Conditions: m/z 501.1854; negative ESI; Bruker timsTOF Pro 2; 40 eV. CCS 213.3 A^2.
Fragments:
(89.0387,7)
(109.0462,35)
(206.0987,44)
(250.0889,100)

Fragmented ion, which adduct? [2M-H]-. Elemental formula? C13H14FNO3. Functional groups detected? carboxylic acid, amide, benzene ring, pyrrolidine, aryl fluoride. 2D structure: C1C(C(=O)O)CCN1C(=O)c1ccc(C)cc1F.
